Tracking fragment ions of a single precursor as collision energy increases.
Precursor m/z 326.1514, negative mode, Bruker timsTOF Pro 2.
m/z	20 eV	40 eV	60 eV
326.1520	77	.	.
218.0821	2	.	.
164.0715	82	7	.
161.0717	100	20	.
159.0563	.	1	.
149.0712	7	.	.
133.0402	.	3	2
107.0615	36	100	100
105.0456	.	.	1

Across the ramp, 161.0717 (C9H9N2O-) is the base peak at the low end and 107.0615 (C6H7N2-) at the high end.
{"adduct": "[M-H]-", "fragments": "164.0715 C9H10NO2-, 161.0717 C9H9N2O-, 107.0615 C6H7N2-", "formula": "C18H21N3O3", "smiles": "CCOc1ccc(C(=O)NCCC(=O)Nc2ccc(C)cn2)cc1"}
